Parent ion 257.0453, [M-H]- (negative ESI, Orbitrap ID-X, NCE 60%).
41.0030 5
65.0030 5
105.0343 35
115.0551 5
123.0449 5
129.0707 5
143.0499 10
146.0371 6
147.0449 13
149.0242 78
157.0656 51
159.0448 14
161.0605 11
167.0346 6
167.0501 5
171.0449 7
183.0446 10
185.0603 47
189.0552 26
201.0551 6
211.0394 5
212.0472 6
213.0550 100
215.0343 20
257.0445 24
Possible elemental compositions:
C14H10O5 (-1.0 ppm), C8H11N4O4P (+3.0 ppm), C15H14S2 (-4.3 ppm), C8H16Cl2N2O3 (-4.7 ppm), C8H19O3PS2 (+4.9 ppm); 18 CHNOPSFCl formulas within 5 ppm
State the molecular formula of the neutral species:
C14H10O5
Fragmentation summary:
215.0343 C12H7O4-, 213.0550 C13H9O3-, 201.0551 C12H9O3-, 185.0603 C12H9O2-, 183.0446 C12H7O2-
How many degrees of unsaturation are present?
10
Name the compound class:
Benzopyrans / 1-benzopyrans
What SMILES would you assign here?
Cc1cc(O)cc2oc3cc(O)cc(O)c3c(=O)c12
Name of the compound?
Norlichexanthone
Which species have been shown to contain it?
Penicillium griseofulvum, Penicillium concentricum, Penicillium canescens
